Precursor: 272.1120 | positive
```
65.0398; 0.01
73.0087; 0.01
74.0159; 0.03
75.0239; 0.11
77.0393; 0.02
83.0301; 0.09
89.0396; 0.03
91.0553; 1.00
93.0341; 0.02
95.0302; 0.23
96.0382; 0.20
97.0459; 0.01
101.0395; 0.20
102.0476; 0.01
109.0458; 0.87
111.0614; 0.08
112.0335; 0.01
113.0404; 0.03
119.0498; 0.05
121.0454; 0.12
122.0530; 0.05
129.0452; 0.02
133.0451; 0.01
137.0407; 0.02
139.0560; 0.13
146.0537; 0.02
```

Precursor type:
[M+H]+
Formulas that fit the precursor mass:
C11H12F3N5 (+0.9 ppm), C13H18FNO2S (+1.8 ppm), C10H19F2NO3S (-2.4 ppm); 18 CHNOPSFCl formulas within 10 ppm
State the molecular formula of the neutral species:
C13H18FNO2S
Assigned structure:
CC(=C)CNC(C)c1ccc(S(C)(=O)=O)c(F)c1
Which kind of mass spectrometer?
Bruker timsTOF Pro 2
Collision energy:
60 eV
CCS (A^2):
168.3
